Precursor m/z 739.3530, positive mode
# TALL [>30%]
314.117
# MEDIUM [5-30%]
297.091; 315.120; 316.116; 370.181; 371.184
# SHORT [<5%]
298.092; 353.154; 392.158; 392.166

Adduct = [2M+H]+
Formula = C17H27N3O4S
Instrument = Bruker timsTOF Pro 2
Collision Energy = 20 eV
Ccs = 270.7
